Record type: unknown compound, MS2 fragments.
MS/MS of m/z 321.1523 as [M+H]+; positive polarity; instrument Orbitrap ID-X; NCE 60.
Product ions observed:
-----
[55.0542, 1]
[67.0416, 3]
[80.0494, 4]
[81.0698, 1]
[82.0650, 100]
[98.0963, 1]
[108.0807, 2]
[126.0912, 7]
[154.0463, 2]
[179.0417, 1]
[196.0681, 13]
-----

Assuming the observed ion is [M+H]+, M is 321.1523 - 1.0073 = 320.1450 Da.
Formula: C16H18F2N4O, +0.5 ppm, RDBE 9 (one of 18 candidates at 5 ppm).
What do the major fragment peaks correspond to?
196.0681 C9H8F2N3+, loss of C7H11NO
126.0912 C7H12NO+, loss of C9H7F2N3
82.0650 C5H8N+, loss of C11H11F2N3O
80.0494 C5H6N+, loss of C11H13F2N3O
67.0416 C4H5N+, loss of C12H14F2N3O
Verdict: O=C(CCC1CCNC1)Nc1cc(-c2cc(F)cc(F)c2)[nH]n1 (formula C16H18F2N4O).
